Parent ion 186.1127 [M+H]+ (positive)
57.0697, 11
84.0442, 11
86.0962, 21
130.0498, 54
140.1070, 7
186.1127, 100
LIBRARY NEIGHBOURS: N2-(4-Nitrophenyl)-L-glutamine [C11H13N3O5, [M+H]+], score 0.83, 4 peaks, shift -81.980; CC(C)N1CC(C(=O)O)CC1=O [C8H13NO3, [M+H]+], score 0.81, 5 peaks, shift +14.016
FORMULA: C9H15NO3
DIAGNOSTIC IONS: 57.0697 = butyl cation
RDBE: 3
SMILES: CC(C)CN1CC(C(=O)O)CC1=O
INSTRUMENT: Orbitrap ID-X
COLLISION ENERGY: NCE 20%
